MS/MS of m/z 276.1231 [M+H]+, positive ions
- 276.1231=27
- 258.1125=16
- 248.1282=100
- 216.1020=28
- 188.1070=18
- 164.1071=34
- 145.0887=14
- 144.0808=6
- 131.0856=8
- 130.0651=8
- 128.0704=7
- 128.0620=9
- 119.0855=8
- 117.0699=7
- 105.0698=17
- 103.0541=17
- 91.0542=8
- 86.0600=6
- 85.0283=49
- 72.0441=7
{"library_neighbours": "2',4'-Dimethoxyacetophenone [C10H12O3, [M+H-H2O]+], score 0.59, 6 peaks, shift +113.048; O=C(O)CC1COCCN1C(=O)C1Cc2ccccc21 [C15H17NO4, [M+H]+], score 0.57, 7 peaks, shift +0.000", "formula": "C15H17NO4", "groups": "carboxylic acid; amide; benzene ring; morpholine", "smiles": "O=C(O)CC1CN(C(=O)C2Cc3ccccc32)CCO1", "instrument": "Orbitrap ID-X, MSn scans merged into one pseudo-MS2", "collision_energy": "NCE 15/20/40/60 merged"}
